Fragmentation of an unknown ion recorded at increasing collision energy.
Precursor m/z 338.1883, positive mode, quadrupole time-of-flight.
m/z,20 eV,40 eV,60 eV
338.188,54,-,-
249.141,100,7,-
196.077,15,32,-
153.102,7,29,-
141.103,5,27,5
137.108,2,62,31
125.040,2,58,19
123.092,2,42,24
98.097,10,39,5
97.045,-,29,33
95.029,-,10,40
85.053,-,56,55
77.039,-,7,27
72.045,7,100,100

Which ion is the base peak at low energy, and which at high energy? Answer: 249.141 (C14H18FN2O+) and 72.045 (C3H6NO+), respectively.
Q: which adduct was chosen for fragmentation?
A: [M+H]+
Q: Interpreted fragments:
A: 249.141 C14H18FN2O+; 196.077 C10H11FNO2+; 153.102 C8H13N2O+; 141.103 C7H13N2O+; 137.108 C8H13N2+; 125.040 C7H6FO+; 123.092 C7H11N2+; 98.097 C6H12N+
Q: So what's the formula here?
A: C17H24FN3O3
Q: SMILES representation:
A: CN(C)C(=O)N1CCN(C(=O)COc2ccccc2F)C(C)(C)C1
